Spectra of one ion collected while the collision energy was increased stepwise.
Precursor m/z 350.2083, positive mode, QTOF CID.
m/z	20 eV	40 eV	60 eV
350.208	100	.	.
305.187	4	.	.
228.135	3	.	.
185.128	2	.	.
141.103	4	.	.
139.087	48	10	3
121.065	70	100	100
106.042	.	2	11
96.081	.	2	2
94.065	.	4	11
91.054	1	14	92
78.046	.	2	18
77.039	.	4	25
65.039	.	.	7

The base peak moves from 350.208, C18H28N3O4+, at the lowest energy to 121.065, C8H9O+, at the highest.
ADDUCT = [M+H]+
FRAGMENTS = 139.087 C7H11N2O+; 121.065 C8H9O+; 94.065 C6H8N+; 91.054 C7H7+; 78.046 C6H6+; 77.039 C6H5+
FORMULA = C18H27N3O4
SMILES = COc1cccc(COC(C)C(=O)NC2CCN(CC(N)=O)CC2)c1
NAME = N-[1-(carbamoylmethyl)piperidin-4-yl]-2-[(3-methoxyphenyl)methoxy]propanamide
